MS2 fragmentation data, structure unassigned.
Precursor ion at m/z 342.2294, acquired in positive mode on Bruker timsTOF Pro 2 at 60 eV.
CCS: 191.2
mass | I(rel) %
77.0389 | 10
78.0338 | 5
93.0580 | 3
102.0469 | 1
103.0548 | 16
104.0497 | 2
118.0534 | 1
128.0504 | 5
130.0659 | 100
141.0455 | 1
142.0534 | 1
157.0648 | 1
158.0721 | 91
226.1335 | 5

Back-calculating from [M+H]+, 342.2294 - 1.0073 yields a neutral mass of 341.2221 Da.
Within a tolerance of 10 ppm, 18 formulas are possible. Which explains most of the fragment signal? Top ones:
C19H27N5O +1.7 ppm, 100%
C16H28FN5O2 -1.7 ppm, 16%
C17H32N3O2P -3.2 ppm, 16%
Final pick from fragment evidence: C19H27N5O, at +1.7 ppm, RDBE 9.
Working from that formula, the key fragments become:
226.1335 C14H16N3+, loss of C5H12N2O
158.0721 C9H8N3+, loss of C10H20N2O
130.0659 C9H8N+, loss of C10H20N4O
128.0504 C9H6N+, loss of C10H22N4O
78.0338 C5H4N+, loss of C14H24N4O
Structural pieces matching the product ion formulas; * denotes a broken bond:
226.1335 *Cc1cn(C2CCCC2)nc1-c1ccccn1
158.0721 *Cc1cn(*)nc1-c1ccccn1
78.0338 *c1ccccn1
It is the C19H27N5O compound drawn as c1cccnc1-c1nn(C2CCCC2)cc1CNCC(=O)NC(C)C.
